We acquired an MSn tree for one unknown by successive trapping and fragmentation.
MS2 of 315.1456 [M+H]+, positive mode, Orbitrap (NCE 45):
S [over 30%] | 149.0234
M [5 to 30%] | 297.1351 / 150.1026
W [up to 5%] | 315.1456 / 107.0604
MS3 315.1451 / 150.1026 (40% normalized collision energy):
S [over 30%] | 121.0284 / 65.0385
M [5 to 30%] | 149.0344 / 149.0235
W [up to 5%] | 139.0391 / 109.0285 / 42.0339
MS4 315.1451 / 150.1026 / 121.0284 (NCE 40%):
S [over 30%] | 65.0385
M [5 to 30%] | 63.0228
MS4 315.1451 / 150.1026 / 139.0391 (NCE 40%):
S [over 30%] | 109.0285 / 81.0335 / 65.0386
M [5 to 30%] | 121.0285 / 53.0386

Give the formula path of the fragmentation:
C16H19N4O3+, minus C8H7NO3 gives C8H12N3+
{"formula": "C16H18N4O3", "smiles": "Cc1cc(N(C)C)nc(CNC(=O)c2ccc3c(c2)OCO3)n1"}
